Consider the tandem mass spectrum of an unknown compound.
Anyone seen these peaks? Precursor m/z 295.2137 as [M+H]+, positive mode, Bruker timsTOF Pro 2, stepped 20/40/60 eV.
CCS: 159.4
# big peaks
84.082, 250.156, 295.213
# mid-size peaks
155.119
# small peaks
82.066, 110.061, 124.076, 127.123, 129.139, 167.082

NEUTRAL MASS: 294.2056
PRECURSOR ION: C15H27N4O2+
FRAGMENTS: 250.156 C13H20N3O2+, 155.119 C8H15N2O+, 84.082 C5H10N+
FORMULA: C15H26N4O2
SMILES: Cc1noc(C)c1CCNC(=O)N1CCCC(N(C)C)C1
